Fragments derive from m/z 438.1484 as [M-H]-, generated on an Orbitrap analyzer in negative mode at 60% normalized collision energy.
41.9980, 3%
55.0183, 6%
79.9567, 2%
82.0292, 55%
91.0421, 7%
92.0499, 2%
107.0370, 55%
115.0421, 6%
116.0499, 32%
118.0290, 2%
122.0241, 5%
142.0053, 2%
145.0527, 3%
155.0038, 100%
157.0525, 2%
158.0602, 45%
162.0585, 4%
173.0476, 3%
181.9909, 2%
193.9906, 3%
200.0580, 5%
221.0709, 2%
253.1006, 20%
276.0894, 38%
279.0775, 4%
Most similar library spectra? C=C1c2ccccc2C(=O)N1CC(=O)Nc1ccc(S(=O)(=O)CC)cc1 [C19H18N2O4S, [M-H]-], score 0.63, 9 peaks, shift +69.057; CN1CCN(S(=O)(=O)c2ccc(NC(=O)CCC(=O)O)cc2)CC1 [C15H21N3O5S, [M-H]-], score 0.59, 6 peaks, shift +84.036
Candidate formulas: C23H25N3O4S (-2.1 ppm), C16H25N9O2S2 (-3.6 ppm), C22H23FN5O2P (-3.8 ppm), C12H31Cl2N7O4S (+4.9 ppm); 104 CHNOPSFCl formulas within 5 ppm
Give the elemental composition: C23H25N3O4S
m/z 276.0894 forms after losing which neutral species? C6H12NO2S
Structure, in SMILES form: Cc1onc(-c2ccccc2)c1C(=O)Nc1ccc(S(=O)(=O)N2CCC(C)CC2)cc1
